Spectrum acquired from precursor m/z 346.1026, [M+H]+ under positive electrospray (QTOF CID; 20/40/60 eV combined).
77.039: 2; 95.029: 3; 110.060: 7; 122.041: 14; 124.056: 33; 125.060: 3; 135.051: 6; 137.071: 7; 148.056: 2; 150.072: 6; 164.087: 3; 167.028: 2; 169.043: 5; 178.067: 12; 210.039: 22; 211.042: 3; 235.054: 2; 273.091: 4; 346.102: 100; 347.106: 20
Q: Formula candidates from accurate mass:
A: C17H16FN3O2S (+1.7 ppm), C12H16F5N3OS (+5.5 ppm), C12H22F2NO4PS (-6.4 ppm), C11H16ClF4N5O (-7.6 ppm); 82 CHNOPSFCl formulas within 10 ppm
Q: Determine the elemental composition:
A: C17H16FN3O2S
Q: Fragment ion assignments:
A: 210.039 C10H9FNOS+; 178.067 C10H9FNO+; 137.071 C7H9N2O+; 124.056 C7H7FN+; 122.041 C7H5FN+
Q: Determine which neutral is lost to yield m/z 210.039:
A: C7H8N2O
Q: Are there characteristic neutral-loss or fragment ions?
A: 77.039 = phenyl
Q: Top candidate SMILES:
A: Fc1ccccc1N1CCC(Sc2nc(=O)ccn2C2CC2)C1=O
